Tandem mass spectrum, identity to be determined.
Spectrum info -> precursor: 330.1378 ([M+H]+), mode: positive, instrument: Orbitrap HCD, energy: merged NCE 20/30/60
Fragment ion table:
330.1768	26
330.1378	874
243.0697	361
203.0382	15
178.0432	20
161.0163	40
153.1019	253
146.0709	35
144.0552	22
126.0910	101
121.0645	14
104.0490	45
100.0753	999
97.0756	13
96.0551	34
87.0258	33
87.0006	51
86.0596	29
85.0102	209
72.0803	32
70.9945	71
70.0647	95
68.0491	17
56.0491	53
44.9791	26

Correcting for [M+H]+, the parent compound comes out at 330.1378 - 1.0073 = 329.1305 Da.
At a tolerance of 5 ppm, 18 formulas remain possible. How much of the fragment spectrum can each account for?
C14H21FN3O3P +0.2 ppm, 70%
C16H19N5OS -1.5 ppm, 100%
C10H18F3N5O4 -1.7 ppm, 80%
C13H17F2N5O3 +1.8 ppm, 83%
C11H22F2N3O4P -3.3 ppm, 80%
Fragment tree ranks C16H19N5OS first (-1.5 ppm, RDBE 10).
Given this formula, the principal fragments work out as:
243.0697 C12H11N4S+, loss of morpholine (C4H9NO)
126.0910 C7H12NO+, loss of C9H8N4S
100.0753 C5H10NO+, loss of C11H10N4S; methylene-morpholinium
72.0803 C4H10N+, loss of C12H10N4OS
70.0647 C4H8N+, loss of C12H12N4OS
56.0491 C3H6N+, loss of C13H14N4OS
Observed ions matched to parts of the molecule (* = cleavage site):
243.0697 *CCCc1nn2c(-c3ccccc3)nnc2s1
126.0910 *CCCN1CCOCC1
100.0753 *CN1CCOCC1
ID: c1ccc(-c2nnc3sc(CCCN4CCOCC4)nn23)cc1  FORMULA: C16H19N5OS
